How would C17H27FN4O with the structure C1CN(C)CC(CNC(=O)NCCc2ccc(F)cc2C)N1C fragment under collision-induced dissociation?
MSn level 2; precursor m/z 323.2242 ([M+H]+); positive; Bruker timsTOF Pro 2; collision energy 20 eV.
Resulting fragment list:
Large [over 30%]: [170.130 [C8H16N3O+], 323.224 [C17H28FN4O+]]
Medium [5 to 30%]: [127.124 [C7H15N2+], 144.151 [C7H18N3+]]
CCS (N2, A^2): 171.7
